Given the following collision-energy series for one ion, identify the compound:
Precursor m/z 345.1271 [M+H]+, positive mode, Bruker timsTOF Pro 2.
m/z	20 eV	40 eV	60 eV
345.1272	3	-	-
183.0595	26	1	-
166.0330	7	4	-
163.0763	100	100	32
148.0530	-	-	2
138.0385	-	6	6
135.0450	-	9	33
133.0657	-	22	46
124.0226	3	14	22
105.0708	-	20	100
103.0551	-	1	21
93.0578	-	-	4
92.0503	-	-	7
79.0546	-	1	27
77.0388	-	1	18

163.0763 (C10H11O2+) dominates at low energy and 105.0708 (C8H9+) at high energy.
{"formula": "C18H20N2O3S", "smiles": "c12cc(C(C)(C)NC(=O)CSCc3ccccn3)ccc1OCO2"}
